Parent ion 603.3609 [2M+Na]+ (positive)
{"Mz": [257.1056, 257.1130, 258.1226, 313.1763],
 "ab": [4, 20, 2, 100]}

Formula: C14H22N6O
Annotate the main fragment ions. 257.1130 C10H14N6NaO+
Report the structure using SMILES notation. CCc1c(C(=O)NC(C)c2nc[nH]n2)cnn1C(C)(C)C
MS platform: Bruker timsTOF Pro 2
CE: stepped 20/40/60 eV
Collision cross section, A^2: 248.8
